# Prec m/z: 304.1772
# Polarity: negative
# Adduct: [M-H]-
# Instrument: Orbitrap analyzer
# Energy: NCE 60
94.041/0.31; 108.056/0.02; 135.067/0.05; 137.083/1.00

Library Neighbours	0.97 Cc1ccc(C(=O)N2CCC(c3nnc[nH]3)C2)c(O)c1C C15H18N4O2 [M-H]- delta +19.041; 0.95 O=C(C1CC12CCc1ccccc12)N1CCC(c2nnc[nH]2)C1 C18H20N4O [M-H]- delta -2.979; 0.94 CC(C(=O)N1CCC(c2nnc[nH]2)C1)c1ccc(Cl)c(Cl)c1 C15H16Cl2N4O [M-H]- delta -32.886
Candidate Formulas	C15H31NOS2 (-0.8 ppm), C14H27NO6 (+2.1 ppm), C15H23N5O2 (-2.3 ppm); 5 CHNOPSFCl formulas within 5 ppm
Formula	C15H23N5O2
Fragments	137.083 C6H9N4-, 135.067 C6H7N4-, 94.041 C4H4N3-
Smiles	CC(=O)NC1(C(=O)N2CCC(c3ncn[nH]3)C2)CCCCC1
